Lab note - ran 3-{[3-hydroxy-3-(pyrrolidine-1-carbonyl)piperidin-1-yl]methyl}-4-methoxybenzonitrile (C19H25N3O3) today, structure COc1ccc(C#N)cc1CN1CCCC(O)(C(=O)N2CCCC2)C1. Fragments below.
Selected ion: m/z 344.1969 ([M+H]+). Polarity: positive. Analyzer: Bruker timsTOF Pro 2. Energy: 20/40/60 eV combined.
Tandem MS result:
72.082 3 C4H10N+
89.039 14 C7H5+
98.061 5 C5H8NO+
116.050 52 C8H6N+
118.066 5 C8H8N+
144.055 3
146.061 51 C9H8NO+
245.130 7 C14H17N2O2+
255.114 3 C15H15N2O2+
344.198 100 C19H26N3O3+
CCS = 185.1
